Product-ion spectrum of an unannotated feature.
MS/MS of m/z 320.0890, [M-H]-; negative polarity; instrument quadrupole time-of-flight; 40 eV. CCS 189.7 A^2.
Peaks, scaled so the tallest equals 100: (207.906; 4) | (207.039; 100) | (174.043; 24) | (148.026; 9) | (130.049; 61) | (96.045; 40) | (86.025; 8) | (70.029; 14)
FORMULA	C14H15N3O6
GROUPS	carboxylic acid; amide; morpholine; furan
SMILES	O=C(O)C1COCCN1C(=O)CCc1nc(-c2ccco2)no1
